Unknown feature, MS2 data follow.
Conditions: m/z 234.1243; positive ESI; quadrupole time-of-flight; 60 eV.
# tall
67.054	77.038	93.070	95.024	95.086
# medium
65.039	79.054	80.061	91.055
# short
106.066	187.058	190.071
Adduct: [M+H-CH3OH]+
Formula: C13H19N3O3
Smiles: COC(=O)C1CCCCCC1NC(=O)c1cc[nH]n1
